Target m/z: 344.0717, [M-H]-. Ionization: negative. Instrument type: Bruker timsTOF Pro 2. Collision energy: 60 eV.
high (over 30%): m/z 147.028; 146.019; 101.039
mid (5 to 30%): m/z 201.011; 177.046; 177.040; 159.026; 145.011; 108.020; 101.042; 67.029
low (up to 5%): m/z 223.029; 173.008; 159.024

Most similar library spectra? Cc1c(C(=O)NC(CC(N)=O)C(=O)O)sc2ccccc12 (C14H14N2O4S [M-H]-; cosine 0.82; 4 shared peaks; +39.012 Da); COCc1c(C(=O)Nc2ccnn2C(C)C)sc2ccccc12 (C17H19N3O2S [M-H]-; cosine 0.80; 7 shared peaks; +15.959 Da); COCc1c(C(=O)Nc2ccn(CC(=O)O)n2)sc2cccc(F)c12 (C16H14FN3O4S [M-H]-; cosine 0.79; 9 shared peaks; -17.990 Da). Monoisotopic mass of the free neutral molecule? 345.0783. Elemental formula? C16H15N3O4S. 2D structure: COCc1c(C(=O)Nc2ccn(CC(=O)O)n2)sc2ccccc12.
